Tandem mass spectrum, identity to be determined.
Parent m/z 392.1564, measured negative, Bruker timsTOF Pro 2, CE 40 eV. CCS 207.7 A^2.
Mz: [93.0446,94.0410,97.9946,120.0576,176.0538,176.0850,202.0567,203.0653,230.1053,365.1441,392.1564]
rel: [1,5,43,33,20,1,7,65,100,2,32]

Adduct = [M-H]-
Formula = C21H23N5OS
Groups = amide; aniline nitrogen; benzene ring; piperidine; thiazole
Smiles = Cc1ccccc1Cc1cnc(NC(=O)C2CCCN(c3cnccn3)C2)s1
